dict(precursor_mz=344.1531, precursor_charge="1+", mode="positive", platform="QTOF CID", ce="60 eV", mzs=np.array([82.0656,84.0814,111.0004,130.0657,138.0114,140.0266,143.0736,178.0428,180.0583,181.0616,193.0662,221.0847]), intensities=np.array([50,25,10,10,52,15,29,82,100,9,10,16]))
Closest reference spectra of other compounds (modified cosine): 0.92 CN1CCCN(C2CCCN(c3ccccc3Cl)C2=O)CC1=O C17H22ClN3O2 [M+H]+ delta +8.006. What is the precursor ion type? [M+H]+. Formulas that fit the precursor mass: C12H21F4N5S (+1.3 ppm), C19H22ClN3O (+2.0 ppm), C18H27Cl2NO (-3.3 ppm), C12H18F5N5O (+7.8 ppm); 50 CHNOPSFCl formulas within 10 ppm. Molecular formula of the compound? C19H22ClN3O. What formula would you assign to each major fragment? 221.0847 C12H14ClN2+, 180.0583 C10H11ClN+, 178.0428 C10H9ClN+, 143.0736 C10H9N+, 140.0266 C7H7ClN+, 138.0114 C7H5ClN+, 84.0814 C5H10N+, 82.0656 C5H8N+. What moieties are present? lactam; tertiary amine; benzene ring; pyridine; aryl chloride. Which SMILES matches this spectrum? CN(CCc1ccccn1)C1CCCN(c2ccccc2Cl)C1=O.
